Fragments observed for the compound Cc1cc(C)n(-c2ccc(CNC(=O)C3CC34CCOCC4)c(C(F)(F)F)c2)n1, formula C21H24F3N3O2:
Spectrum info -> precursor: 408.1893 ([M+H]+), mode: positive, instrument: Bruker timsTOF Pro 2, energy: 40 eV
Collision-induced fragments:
270.1221:21 253.0956:100 241.0952:3 93.0702:14 91.0545:8 77.0387:5
Collision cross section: 184.7
